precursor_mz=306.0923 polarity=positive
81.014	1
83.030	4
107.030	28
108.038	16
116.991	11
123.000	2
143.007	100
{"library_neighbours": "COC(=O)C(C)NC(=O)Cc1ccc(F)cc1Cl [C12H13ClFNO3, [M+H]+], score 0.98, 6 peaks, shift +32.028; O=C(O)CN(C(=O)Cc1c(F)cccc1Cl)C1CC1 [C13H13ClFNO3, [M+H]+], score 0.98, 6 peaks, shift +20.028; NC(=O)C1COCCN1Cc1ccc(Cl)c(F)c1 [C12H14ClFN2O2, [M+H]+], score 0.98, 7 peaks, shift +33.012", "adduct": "[M+H]+", "formula": "C14H13ClFN5", "fragments": "143.007 C7H5ClF+, 108.038 C7H5F+, 107.030 C7H4F+", "smiles": "c1c(Cn2cnc3c(N(C)C)ncnc32)ccc(F)c1Cl", "instrument": "Bruker timsTOF Pro 2", "collision_energy": "60 eV", "ccs": "168.5"}
